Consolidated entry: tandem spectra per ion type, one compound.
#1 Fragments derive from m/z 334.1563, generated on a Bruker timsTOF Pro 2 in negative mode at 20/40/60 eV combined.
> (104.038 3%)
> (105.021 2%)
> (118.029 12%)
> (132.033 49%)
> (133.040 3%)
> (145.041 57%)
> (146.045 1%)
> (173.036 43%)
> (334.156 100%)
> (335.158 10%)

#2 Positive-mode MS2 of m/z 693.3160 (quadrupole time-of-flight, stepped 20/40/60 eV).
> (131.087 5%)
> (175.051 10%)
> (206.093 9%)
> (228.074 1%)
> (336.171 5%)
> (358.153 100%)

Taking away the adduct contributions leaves 335.1636 from 334.1563 as [M-H]-, 335.1634 from 693.3160 as [2M+Na]+.
Which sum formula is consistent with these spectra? C20H21N3O2. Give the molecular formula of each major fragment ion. from the [2M+Na]+ precursor, 358.153 C20H21N3NaO2+; 206.093 C10H12N3O2+; 131.087 C10H11+. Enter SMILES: Cc1ccn(CC(=O)N(C)C2CCCc3ccccc32)c(=O)c1C#N. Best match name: 2-(3-cyano-4-methyl-2-oxo-1,2-dihydropyridin-1-yl)-N-methyl-N-(1,2,3,4-tetrahydronaphthalen-1-yl)acetamide.
